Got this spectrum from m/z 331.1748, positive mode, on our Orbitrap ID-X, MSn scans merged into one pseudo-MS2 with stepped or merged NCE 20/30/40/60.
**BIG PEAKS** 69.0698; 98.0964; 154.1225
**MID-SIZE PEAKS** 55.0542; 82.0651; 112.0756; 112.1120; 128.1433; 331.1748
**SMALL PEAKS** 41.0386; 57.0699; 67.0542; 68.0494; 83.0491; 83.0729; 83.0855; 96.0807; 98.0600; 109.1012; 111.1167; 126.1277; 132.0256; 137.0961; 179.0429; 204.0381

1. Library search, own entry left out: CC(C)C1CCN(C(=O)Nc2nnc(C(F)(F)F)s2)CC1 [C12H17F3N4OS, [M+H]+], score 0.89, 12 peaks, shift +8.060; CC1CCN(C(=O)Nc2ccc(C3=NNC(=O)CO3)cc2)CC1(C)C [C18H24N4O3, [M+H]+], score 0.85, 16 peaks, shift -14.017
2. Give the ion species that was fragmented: [M+H]+
3. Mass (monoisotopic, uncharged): 330.1667
4. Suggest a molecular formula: C15H21F3N4O
5. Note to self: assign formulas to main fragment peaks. 154.1225 C9H16NO+; 112.1120 C7H14N+; 98.0964 C6H12N+; 69.0698 C5H9+; 55.0542 C4H7+
6. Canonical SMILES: CC1CCN(C(=O)NCc2nccc(C(F)(F)F)n2)CC1(C)C
